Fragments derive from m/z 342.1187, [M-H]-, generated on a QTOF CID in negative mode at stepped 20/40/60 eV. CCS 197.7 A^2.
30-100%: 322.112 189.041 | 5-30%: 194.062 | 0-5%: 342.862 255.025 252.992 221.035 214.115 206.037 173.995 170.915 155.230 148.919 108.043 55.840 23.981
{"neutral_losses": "FH (hydrogen fluoride) to 322.112", "formula": "C14H16F3N5O2", "smiles": "Cc1cc(C(=O)N2CCCCC2c2nnc(CC(F)(F)F)o2)[nH]n1"}
